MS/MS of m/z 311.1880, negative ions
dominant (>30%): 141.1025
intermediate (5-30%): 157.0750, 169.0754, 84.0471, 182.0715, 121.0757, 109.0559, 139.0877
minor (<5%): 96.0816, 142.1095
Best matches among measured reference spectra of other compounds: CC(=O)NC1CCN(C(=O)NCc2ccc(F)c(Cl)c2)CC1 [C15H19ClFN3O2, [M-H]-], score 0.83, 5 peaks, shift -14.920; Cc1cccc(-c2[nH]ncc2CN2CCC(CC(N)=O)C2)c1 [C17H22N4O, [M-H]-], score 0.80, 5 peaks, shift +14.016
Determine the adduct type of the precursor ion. [M-H]-
Neutral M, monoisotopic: 312.1950
Formula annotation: C18H24N4O
Give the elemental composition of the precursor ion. C18H23N4O-
Moieties: amide, tertiary amine, benzene ring, piperidine, pyrazole
Exam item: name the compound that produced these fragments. 6-methyl-1-{[3-(4-methylphenyl)-1H-pyrazol-4-yl]methyl}piperidine-3-carboxamide
Report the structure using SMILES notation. Cc1ccc(-c2n[nH]cc2CN2CC(C(N)=O)CCC2C)cc1
Instrument: Bruker timsTOF Pro 2
Collision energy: 60 eV
CCS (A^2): 177.9
